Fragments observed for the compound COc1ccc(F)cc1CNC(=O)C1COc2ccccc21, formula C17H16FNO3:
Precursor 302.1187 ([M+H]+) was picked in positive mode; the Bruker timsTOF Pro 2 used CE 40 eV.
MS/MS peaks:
83.0295 6 C5H4F+
91.0550 8
109.0456 100 C7H6F+
111.0613 13 C7H8F+
119.0502 8
139.0563 45 C8H8FO+
Ion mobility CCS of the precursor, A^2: 166.0
